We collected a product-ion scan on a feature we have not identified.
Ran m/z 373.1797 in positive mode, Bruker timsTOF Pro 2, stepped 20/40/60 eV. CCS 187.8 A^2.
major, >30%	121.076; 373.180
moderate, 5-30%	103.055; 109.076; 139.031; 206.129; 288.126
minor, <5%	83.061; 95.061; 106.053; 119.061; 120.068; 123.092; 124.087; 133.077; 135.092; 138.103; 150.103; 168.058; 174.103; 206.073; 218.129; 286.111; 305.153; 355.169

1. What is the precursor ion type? [M+H]+
2. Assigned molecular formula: C20H25ClN4O
3. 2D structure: C1(C(=O)NC2CN(CCc3ccc(Cl)cc3)CC2c2nccn2C)CC1
